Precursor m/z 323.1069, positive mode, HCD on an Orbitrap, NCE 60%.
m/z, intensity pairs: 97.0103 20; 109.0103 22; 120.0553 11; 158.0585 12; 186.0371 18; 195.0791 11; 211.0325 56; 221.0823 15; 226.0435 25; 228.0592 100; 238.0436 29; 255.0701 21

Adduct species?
[M+H]+
Neutral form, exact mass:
322.1001
Fragment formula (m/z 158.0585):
C8H6N4+
What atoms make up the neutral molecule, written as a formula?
C16H14N6S
DBE:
13
In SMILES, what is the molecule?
c1cnc2ncnc(NCC(c3ccsc3)n3cccn3)c2c1
